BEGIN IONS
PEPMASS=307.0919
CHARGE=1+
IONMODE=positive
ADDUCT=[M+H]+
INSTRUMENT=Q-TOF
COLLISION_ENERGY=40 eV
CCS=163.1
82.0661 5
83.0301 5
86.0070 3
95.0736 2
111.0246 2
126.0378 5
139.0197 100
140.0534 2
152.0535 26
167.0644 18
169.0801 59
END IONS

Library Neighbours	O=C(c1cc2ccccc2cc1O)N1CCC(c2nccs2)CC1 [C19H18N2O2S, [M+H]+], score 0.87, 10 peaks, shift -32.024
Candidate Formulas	C15H12F6 (+1.0 ppm), C15H15FN2O2S (+2.6 ppm), C15H10N6O2 (-6.2 ppm), C13H19ClO6 (-7.8 ppm); 61 CHNOPSFCl formulas within 10 ppm
Formula	C15H15FN2O2S
Smiles	O=C(c1c(O)cccc1F)N1CCC(c2nccs2)CC1
